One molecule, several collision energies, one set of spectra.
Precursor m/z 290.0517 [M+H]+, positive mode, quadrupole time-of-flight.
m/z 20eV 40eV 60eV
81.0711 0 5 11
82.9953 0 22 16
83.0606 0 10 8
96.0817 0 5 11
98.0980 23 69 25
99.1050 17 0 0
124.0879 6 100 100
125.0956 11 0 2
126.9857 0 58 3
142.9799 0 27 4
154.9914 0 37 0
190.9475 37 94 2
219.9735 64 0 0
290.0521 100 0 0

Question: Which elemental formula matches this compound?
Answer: C11H15NO4S2
Question: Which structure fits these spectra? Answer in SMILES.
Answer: CC1(C)CCN(S(=O)(=O)c2csc(C(=O)O)c2)C1
